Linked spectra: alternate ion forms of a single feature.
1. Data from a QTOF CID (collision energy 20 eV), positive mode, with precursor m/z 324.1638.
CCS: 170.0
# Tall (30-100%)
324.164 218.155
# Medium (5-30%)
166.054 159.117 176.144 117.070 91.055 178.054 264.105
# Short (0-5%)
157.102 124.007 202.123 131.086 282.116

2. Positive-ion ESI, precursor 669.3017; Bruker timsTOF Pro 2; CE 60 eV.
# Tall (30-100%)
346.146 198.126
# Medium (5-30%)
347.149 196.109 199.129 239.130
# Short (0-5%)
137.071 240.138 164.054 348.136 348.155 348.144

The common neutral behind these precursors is 323.1565 from 324.1638 as [M+H]+, 323.1562 from 669.3017 as [2M+Na]+.
Formula	C17H25NO3S
Fragments	from the [M+H]+ precursor, 218.155 C14H20NO+; 176.144 C12H18N+; 166.054 C5H12NO3S+; 159.117 C12H15+; 117.070 C9H9+
Name	1-(2-benzylpiperidin-1-yl)-2-(propane-2-sulfonyl)ethan-1-one
Smiles	CC(C)S(=O)(=O)CC(=O)N1CCCCC1Cc1ccccc1
